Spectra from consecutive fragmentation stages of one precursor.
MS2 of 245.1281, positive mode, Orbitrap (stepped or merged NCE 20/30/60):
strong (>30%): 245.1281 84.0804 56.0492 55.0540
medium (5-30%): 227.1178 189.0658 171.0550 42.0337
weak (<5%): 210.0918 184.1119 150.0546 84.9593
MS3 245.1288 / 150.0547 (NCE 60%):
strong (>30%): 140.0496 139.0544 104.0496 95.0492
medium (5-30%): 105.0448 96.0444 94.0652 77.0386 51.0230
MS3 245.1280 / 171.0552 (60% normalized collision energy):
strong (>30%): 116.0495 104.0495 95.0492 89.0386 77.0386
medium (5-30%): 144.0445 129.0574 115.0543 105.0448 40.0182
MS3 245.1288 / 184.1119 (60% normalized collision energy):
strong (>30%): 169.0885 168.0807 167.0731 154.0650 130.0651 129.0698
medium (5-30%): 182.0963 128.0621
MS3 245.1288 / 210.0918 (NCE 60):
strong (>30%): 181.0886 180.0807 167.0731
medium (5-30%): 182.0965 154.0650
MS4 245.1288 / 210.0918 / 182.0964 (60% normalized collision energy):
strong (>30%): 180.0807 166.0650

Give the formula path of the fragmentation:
C14H17N2O2+, minus CH3NO2 gives C13H14N+
C14H17N2O2+, minus H5NO gives C14H12NO+, minus CO gives C13H12N+
Adduct: [M+H]+. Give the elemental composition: C14H16N2O2. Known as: 3-(piperidin-4-yl)-1H-indole-5-carboxylic acid. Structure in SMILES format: O=C(O)c1ccc2[nH]cc(C3CCNCC3)c2c1.
